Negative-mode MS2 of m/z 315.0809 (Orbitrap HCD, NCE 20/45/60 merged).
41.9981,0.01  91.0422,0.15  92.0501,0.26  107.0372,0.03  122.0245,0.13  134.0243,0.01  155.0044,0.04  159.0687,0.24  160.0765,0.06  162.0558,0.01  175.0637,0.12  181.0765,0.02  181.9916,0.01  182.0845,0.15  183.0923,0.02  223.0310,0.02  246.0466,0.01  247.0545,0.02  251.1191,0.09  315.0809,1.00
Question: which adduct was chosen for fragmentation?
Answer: [M-H]-
Question: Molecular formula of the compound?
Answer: C16H16N2O3S
Question: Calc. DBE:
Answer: 10
Question: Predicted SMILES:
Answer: O=C(Nc1ccc(S(=O)(=O)Nc2ccccc2)cc1)C1CC1
Question: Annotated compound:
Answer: N-[4-(anilinosulfonyl)phenyl]cyclopropanecarboxamide
